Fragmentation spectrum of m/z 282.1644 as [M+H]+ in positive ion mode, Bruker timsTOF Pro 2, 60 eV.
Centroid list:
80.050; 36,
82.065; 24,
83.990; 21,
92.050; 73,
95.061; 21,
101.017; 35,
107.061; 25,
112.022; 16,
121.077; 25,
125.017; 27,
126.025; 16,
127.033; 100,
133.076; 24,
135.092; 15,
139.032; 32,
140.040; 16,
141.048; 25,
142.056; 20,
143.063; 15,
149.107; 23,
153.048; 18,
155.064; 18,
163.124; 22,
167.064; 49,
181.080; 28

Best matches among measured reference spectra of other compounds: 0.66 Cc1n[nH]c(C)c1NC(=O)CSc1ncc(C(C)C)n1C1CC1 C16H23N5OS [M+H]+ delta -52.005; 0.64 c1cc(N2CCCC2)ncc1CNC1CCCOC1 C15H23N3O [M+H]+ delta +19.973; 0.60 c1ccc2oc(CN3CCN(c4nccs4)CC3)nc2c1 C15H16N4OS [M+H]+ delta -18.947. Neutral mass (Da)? 281.1562. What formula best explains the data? C14H23N3OS. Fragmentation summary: 167.064 C8H11N2S+, 92.050 C6H6N+, 80.050 C5H6N+. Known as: 2-{[1-cyclopropyl-5-(propan-2-yl)-1H-imidazol-2-yl]sulfanyl}-3-methylbutanamide. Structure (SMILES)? CC(C)c1cnc(SC(C(N)=O)C(C)C)n1C1CC1.
